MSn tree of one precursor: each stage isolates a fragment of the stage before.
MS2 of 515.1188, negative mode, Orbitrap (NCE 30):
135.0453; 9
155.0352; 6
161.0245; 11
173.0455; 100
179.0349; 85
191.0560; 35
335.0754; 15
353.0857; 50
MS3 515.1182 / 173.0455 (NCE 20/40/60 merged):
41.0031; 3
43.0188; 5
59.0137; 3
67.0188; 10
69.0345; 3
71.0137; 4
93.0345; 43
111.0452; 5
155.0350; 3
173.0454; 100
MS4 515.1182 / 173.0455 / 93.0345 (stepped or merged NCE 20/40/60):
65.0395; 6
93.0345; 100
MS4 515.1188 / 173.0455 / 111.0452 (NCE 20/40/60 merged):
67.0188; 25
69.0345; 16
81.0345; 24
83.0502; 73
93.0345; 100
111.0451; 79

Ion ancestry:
C25H23O12-, minus C18H14O7 gives C7H9O5-, minus CH4O4 gives C6H5O-
C25H23O12-, minus C18H14O7 gives C7H9O5-, minus CH2O3 gives C6H7O2-
Ion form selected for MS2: [M-H]-
Q: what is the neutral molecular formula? C25H24O12
Annotation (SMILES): O=C(C=Cc1ccc(O)c(O)c1)OC1CC(O)(C(=O)O)CC(O)C1OC(=O)C=Cc1ccc(O)c(O)c1
